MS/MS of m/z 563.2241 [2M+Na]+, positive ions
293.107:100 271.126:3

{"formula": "C13H16F2N2O2", "instrument": "Bruker timsTOF Pro 2", "collision_energy": "20 eV", "ccs": "216.6"}
